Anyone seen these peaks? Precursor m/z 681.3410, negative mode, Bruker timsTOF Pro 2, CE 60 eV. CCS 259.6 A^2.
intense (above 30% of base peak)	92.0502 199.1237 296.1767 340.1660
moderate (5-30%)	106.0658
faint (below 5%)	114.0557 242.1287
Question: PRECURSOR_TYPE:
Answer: [2M-H]-
Question: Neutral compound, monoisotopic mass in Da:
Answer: 341.1739
Question: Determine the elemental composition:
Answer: C19H23N3O3
Question: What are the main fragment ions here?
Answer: 340.1660 C19H22N3O3-; 296.1767 C18H22N3O-; 199.1237 C13H15N2-
Question: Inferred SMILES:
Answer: Cc1ccc(-n2ncc(C(=O)N3CCC(C(=O)O)C3)c2C(C)C)cc1
Question: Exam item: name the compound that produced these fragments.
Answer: 1-[1-(4-methylphenyl)-5-(propan-2-yl)-1H-pyrazole-4-carbonyl]pyrrolidine-3-carboxylic acid
